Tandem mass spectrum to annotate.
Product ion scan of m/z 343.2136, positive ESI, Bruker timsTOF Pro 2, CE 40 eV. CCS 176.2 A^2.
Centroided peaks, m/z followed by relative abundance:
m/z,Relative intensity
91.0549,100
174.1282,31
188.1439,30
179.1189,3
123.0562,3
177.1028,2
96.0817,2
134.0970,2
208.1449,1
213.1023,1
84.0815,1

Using [M+H]+, the arithmetic 343.2136 - 1.0073 gives 342.2063 Da for M.
Elemental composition C19H26N4O2 (+2.2 ppm, RDBE 9), picked from 33 formulas within 10 ppm.
Explaining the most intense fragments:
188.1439 C13H18N+, loss of C6H9N3O2
174.1282 C12H16N+, loss of C7H11N3O2
91.0549 C7H7+, loss of C12H20N4O2; benzyl/tropylium
Fragment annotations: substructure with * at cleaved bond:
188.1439 *CC1CCCCN1Cc1ccccc1
174.1282 *C1CCCCN1Cc1ccccc1
91.0549 *Cc1ccccc1
The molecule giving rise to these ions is O=c1[nH]c(N(C)CC2CCCCN2Cc2ccccc2)cc(=O)n1C (C19H26N4O2).
